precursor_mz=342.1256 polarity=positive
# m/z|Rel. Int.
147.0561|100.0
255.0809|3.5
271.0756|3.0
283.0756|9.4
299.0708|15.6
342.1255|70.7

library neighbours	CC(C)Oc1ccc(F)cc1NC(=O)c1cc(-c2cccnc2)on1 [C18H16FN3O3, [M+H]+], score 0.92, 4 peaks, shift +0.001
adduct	[M+H]+
candidate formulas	C12H21ClF5NO2 (+0.7 ppm), C18H16FN3O3 (+2.2 ppm), C26H15N (-6.2 ppm); 64 CHNOPSFCl formulas within 10 ppm
formula	C18H16FN3O3
rdbe	12
smiles	CCCOc1cc(F)ccc1NC(=O)c1cc(-c2ccncc2)on1
instrument	Bruker timsTOF Pro 2
collision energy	20 eV
ccs	195.5
